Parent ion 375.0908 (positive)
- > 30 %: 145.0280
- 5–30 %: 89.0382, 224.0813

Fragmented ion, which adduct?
[M+H]+
Neutral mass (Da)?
374.0837
Formula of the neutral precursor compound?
C20H14N4O2S
Functional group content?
amide; benzene ring; furan; pyrazole; thiazole
Enter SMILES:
Cc1cc(NC(=O)c2cc3ccccc3o2)n(-c2nc3ccccc3s2)n1
Instrument:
Orbitrap ID-X
Collision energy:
60% (normalized)
